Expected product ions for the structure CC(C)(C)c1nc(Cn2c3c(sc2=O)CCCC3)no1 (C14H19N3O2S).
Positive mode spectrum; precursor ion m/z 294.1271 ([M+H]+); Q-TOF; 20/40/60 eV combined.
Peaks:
77.039 = 4 | 79.055 = 6 | 98.007 = 13 (C4H4NS+) | 112.022 = 27 (C5H6NS+) | 140.054 = 100 (C7H10NS+) | 150.103 = 5 | 156.048 = 3 (C7H10NOS+) | 160.088 = 5 | 168.049 = 49 (C8H10NOS+) | 210.070 = 9 (C9H12N3OS+) | 234.160 = 33 | 294.127 = 31 (C14H20N3O2S+)
